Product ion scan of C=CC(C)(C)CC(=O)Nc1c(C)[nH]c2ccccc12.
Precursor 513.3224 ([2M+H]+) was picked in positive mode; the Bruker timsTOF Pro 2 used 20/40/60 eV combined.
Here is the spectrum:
m/z:
257.1655; 147.0914; 145.0783; 132.0684; 130.0657; 111.0799; 83.0873
Abund:
100; 37; 7; 3; 55; 3; 2
Collision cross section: 222.2
